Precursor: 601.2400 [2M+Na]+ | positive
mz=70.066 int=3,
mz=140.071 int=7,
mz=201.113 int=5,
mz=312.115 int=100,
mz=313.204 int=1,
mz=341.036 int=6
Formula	C15H19N3OS
Precursor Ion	C30H38N6NaO2S2+
Fragments	312.115 C15H19N3NaOS+; 70.066 C4H8N+
Smiles	CC(C(=O)N1CCCC(c2ccn[nH]2)C1)c1cccs1
Instrument	Bruker timsTOF Pro 2
Collision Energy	60 eV
Ccs	223.4
